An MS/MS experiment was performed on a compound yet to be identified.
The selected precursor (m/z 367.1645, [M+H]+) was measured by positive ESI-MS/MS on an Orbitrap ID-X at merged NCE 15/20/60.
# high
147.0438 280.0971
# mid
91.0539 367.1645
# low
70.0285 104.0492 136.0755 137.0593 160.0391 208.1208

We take [M+H]+, so the intact neutral weighs 367.1645 - 1.0073 = 366.1572 Da.
Note: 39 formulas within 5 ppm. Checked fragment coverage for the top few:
C16H23ClN6O2 +0.3 ppm, 100%
C15H23N6O3P +0.8 ppm, 100%
C21H22N2O4 -2.0 ppm, 100%
C14H19FN8O3 +2.2 ppm, 100%
Rather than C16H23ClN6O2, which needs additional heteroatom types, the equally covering C21H22N2O4 is selected (-2.0 ppm, RDBE 12).
Main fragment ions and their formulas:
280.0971 C17H14NO3+, loss of morpholine (C4H9NO)
147.0438 C9H7O2+, loss of C12H16N2O2
91.0539 C7H7+, loss of C14H16N2O4; benzyl/tropylium
70.0285 C3H4NO+, loss of C18H19NO3
Pieces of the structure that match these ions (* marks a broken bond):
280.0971 *C(=O)c1cccc(NC(=O)c2ccc3c(c2)CCO3)c1C
147.0438 *C(=O)c1ccc2c(c1)CCO2
91.0539 *c1cccc(*)c1C
We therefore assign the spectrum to O=C(c1cccc(NC(=O)c2ccc3c(c2)CCO3)c1C)N1CCOCC1, a compound of formula C21H22N2O4.
